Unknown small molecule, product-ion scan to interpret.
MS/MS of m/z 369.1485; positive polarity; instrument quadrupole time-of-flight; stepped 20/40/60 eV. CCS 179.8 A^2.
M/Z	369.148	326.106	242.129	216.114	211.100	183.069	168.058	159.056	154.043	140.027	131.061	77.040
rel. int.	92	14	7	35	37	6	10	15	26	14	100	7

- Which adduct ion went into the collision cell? [M+H]+
- Assign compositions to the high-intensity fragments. 326.106 C18H17ClN3O+; 211.100 C11H16ClN2+; 168.058 C9H11ClN+; 159.056 C9H7N2O+; 154.043 C8H9ClN+; 140.027 C7H7ClN+; 131.061 C8H7N2+; 77.040 C6H5+
- Calculated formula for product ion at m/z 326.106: C18H17ClN3O+
- The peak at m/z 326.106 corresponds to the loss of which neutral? C2H5N
- So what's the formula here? C20H21ClN4O
- What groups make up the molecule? amide, aniline nitrogen, benzene ring, pyrazole, aryl chloride
- SMILES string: O=C(Cc1ccc2cn[nH]c2c1)N1CCCN(c2ccccc2Cl)CC1
- Compound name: 1-[4-(2-chlorophenyl)-1,4-diazepan-1-yl]-2-(1H-indazol-6-yl)ethan-1-one
